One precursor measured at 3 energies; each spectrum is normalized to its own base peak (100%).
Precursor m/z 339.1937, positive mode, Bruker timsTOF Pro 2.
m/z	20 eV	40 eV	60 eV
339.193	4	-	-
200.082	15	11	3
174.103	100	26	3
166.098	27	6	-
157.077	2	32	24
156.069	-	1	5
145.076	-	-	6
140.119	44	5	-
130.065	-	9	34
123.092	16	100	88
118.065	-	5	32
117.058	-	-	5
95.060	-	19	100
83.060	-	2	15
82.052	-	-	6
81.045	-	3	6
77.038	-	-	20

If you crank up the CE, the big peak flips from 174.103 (C10H12N3+) to 95.060 (C5H7N2+).
Adduct	[M+H]+
Fragments	200.082 C11H10N3O+; 174.103 C10H12N3+; 166.098 C8H12N3O+; 157.077 C10H9N2+; 140.119 C7H14N3+; 123.092 C7H11N2+; 95.060 C5H7N2+; 83.060 C4H7N2+
Formula	C18H22N6O
Smiles	O=C(Nc1cnn(-c2ccccc2)c1C)NC(C)Cc1cc(C)[nH]n1
